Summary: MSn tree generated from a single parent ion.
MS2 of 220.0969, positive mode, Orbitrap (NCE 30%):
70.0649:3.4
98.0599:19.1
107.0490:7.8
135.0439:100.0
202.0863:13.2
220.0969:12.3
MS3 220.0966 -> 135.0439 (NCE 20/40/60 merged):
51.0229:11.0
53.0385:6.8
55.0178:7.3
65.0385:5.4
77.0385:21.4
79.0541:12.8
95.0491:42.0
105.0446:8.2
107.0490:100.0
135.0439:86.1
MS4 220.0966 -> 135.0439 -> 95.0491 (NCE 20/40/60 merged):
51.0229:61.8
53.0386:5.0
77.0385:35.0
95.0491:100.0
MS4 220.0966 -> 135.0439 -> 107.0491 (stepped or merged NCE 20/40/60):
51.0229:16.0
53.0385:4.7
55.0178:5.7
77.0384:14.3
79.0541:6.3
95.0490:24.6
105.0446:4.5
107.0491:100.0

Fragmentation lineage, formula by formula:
C12H14NO3+ -(C4H7NO)-> C8H7O2+ -(C2O)-> C6H7O+
C12H14NO3+ -(C4H7NO)-> C8H7O2+ -(CO)-> C7H7O+
- Which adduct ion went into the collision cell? [M+H]+
- Assigned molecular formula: C12H13NO3
- Can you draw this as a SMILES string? O=C(O)c1ccc(CN2CCCC2=O)cc1
- Name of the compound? 4-[(2-oxopyrrolidin-1-yl)methyl]benzoic Acid
